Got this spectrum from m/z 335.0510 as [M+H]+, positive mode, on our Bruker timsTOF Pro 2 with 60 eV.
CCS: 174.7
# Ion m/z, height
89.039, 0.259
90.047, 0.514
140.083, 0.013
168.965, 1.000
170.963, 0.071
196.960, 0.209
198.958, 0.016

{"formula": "C14H15BrN4O", "groups": "amide, benzene ring, aryl bromide", "smiles": "Cc1cc(Br)cc(C(=O)Nc2nnc3n2CCCC3)c1", "name": "3-bromo-5-methyl-N-{5H,6H,7H,8H-[1,2,4]triazolo[4,3-a]pyridin-3-yl}benzamide"}
